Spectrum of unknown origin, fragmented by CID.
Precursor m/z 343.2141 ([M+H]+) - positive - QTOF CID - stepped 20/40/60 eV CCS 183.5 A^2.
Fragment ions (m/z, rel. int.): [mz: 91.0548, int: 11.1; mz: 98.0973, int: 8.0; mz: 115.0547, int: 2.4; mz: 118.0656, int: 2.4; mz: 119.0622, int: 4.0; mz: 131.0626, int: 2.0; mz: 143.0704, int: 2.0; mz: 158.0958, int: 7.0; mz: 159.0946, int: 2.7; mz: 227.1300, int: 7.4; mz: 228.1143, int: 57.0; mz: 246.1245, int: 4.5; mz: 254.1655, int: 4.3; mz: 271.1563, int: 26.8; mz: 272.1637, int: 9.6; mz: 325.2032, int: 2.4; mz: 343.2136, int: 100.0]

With [M+H]+ as the ion type, we get M = 343.2141 - 1.0073 = 342.2068.
Mass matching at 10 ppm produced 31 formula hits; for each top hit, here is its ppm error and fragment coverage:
C17H31N2O3P -1.2 ppm, 88%
C18H31ClN2O2 -1.7 ppm, 85%
C19H26N4O2 +3.6 ppm, 97%
C9H24F2N10O2 +4.8 ppm, 90%
C12H23FN10O +8.2 ppm, 99%
Rather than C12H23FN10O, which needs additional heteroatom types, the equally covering C19H26N4O2 is selected (+3.6 ppm, RDBE 9).
What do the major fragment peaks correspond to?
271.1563 C15H19N4O+, loss of C4H8O
228.1143 C13H14N3O+, loss of C6H13NO
227.1300 C13H15N4+, loss of C6H12O2
98.0973 C6H12N+, loss of C13H15N3O2
91.0548 C7H7+, loss of C12H20N4O2; benzyl/tropylium
Best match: Cc1nc(C(=O)N2CCOC(C)(C)C2)nn1-c1ccccc1C(C)C [C19H26N4O2]
